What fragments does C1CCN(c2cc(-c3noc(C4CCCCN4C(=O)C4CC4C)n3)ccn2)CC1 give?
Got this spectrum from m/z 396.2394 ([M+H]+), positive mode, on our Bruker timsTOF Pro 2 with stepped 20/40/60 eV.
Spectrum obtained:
396.2405:100[C22H30N5O2+] 231.1246:6[C12H15N4O+] 204.1139:2[C11H14N3O+] 188.1190:59[C11H14N3+] 186.1032:9[C11H12N3+] 132.0562:20[C7H6N3+] 127.0871:3 84.0812:14[C5H10N+] 83.0496:6[C5H7O+]
Ion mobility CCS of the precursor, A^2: 210.1
